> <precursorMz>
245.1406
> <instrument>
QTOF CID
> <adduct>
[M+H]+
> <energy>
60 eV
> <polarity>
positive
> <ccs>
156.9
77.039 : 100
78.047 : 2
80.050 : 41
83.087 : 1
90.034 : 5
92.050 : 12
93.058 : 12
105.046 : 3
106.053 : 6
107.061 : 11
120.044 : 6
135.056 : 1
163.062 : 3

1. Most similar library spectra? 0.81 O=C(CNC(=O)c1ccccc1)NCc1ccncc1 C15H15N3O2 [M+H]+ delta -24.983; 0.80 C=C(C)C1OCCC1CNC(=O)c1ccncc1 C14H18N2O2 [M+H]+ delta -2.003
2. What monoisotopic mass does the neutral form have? 244.1324
3. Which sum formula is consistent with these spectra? C13H16N4O
4. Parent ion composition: C13H17N4O+
5. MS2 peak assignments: 163.062 C7H7N4O+; 77.039 C6H5+
6. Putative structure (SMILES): c1(=O)n(CC2CCCC2)nnn1-c1ccccc1
